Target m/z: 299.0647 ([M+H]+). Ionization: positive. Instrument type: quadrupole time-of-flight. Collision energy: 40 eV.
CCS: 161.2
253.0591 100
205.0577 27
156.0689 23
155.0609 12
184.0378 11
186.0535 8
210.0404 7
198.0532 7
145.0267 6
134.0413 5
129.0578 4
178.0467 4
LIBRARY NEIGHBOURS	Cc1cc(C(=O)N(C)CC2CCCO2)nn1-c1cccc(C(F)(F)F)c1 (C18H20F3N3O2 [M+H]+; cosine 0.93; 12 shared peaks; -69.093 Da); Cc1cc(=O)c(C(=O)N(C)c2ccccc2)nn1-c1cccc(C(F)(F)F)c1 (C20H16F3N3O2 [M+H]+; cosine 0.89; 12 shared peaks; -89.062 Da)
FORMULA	C13H9F3N2O3
NEUTRAL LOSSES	CH2O2 (formic acid (or H2O + CO)) to 253.0591
SMILES	Cc1cc(=O)c(C(=O)O)nn1-c1cccc(C(F)(F)F)c1
NAME	6-methyl-4-oxo-1-[3-(trifluoromethyl)phenyl]-1,4-dihydropyridazine-3-carboxylic acid
